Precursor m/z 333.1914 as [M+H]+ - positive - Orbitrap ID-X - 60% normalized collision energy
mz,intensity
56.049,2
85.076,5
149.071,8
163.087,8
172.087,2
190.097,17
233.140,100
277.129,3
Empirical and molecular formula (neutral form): C17H24N4O3. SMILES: CC1CC(=O)c2ncnc(N3CCN(C(=O)OC(C)(C)C)CC3)c21.
